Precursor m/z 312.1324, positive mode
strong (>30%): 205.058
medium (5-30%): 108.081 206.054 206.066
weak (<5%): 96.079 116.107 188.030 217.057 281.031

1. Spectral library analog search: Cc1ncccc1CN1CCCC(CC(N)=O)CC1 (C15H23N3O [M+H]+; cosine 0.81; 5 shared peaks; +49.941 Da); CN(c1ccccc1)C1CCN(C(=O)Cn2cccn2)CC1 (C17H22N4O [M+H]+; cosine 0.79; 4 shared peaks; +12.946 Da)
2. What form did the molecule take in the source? [M+H]+
3. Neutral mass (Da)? 311.1245
4. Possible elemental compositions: C15H16F3N3O (+1.9 ppm), C14H27Cl2NS (+3.2 ppm), C14H21ClF3NO (-4.0 ppm), C18H15F2N3 (+5.5 ppm), C11H23FN3O2PS (+6.0 ppm); 36 CHNOPSFCl formulas within 10 ppm
5. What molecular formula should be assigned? C15H16F3N3O
6. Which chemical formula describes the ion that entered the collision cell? C15H17F3N3O+
7. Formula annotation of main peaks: 108.081 C7H10N+
8. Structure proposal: Cc1nc(C(F)(F)F)ccc1C(=O)NCc1ccc(C)n1C
9. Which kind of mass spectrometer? Bruker timsTOF Pro 2
10. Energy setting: 20 eV
11. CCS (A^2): 170.2
